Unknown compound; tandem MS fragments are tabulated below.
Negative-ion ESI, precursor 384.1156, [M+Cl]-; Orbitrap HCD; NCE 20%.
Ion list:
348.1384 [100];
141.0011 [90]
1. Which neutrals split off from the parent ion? ClH (hydrogen chloride) to 348.1384
2. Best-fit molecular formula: C17H23N3O3S
3. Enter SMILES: n1c(C)cc(NC(=O)CCCS(=O)(=O)c2ccccc2)n1C(C)C
